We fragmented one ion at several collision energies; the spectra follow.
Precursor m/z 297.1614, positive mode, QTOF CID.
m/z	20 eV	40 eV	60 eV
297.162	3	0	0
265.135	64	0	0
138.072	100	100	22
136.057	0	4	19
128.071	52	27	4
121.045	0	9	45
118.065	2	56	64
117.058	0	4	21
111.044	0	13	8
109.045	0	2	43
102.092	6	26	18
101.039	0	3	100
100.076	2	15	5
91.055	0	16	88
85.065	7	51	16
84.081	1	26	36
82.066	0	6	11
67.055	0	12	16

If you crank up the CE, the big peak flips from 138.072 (C8H9FN+) to 101.039 (C8H5+).
Adduct: [M+H]+
What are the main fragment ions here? 265.135 C14H18FN2O2+, 138.072 C8H9FN+, 136.057 C8H7FN+, 128.071 C6H10NO2+, 121.045 C8H6F+, 118.065 C8H8N+, 117.058 C8H7N+, 111.044 C6H7O2+
Best-fit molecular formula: C15H21FN2O3
Molecular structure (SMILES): COC(CNC(=O)N1CCCC1CO)c1ccc(F)cc1
